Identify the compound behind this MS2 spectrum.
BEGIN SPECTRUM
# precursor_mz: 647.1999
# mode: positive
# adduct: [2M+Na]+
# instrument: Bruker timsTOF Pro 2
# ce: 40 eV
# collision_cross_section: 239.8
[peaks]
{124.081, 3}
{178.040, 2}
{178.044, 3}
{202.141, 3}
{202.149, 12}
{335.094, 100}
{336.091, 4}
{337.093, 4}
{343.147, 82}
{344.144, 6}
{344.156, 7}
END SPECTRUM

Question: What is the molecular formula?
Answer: C16H16N4OS
Question: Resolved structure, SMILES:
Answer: CN(Cc1nc(-c2cnn(C)c2)cs1)C(=O)c1ccccc1
